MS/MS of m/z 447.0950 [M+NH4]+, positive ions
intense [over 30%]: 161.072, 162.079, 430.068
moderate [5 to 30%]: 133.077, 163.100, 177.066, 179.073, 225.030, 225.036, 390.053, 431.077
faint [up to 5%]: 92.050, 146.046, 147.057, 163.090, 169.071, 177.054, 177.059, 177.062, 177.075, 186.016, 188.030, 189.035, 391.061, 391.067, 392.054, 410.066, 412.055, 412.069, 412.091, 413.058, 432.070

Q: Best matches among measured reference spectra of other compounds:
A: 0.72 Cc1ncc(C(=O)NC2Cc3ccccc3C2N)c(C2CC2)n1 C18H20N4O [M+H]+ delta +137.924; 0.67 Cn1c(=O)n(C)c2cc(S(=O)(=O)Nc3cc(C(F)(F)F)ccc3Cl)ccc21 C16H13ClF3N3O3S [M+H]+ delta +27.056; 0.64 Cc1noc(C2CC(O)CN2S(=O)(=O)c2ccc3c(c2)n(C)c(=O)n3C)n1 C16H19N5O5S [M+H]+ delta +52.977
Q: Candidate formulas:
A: C17H14F3N3O5S (+1.3 ppm), C22H12ClN5O3 (-3.9 ppm), C15H14F2N5O6P (-8.9 ppm); 280 CHNOPSFCl formulas within 10 ppm
Q: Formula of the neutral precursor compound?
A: C17H14F3N3O5S
Q: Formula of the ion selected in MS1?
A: C17H18F3N4O5S+
Q: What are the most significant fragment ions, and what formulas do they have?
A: 430.068 C17H15F3N3O5S+; 412.055 C17H13F3N3O4S+; 390.053 C17H13FN3O5S+; 162.079 C9H10N2O+; 133.077 C8H9N2+
Q: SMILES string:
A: c1cc(C(=O)O)c(C(F)(F)F)cc1NS(=O)(=O)c1ccc2c(c1)n(C)c(=O)n2C
Q: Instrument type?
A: Bruker timsTOF Pro 2
Q: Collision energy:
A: stepped 20/40/60 eV
Q: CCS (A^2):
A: 185.0
